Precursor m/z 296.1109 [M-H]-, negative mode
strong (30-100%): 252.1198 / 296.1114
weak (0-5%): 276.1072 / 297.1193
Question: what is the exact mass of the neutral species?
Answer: 297.1176
Question: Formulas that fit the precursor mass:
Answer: C15H17F2NO3 (+1.8 ppm), C15H20FNO2S (-5.7 ppm), C10H17F6NO2 (+6.2 ppm), C13H17ClFN5 (+8.5 ppm); 27 CHNOPSFCl formulas within 10 ppm
Question: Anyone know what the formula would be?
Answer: C15H17F2NO3
Question: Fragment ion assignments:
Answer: 276.1072 C15H15FNO3-; 252.1198 C14H16F2NO-
Question: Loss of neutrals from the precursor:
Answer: FH (hydrogen fluoride) to 276.1072; CO2 (carbon dioxide) to 252.1198
Question: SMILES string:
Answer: OC(=O)c1cc(NC(=O)C2CCC(F)(F)CC2)ccc1C
Question: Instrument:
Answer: Bruker timsTOF Pro 2
Question: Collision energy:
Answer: 20 eV
Question: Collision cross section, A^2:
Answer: 177.7
